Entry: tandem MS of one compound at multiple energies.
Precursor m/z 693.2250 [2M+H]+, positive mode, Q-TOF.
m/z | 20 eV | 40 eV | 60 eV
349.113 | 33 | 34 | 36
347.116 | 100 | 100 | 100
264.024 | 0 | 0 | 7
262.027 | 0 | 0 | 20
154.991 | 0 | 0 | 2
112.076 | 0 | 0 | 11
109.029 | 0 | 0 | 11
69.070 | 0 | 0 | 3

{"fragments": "347.116 C18H20ClN2O3+; 262.027 C13H9ClNO3+; 112.076 C6H10NO+; 109.029 C6H5O2+", "formula": "C18H19ClN2O3", "smiles": "Cc1occc1C(=O)Nc1ccc(C(=O)N2CCCCC2)c(Cl)c1"}
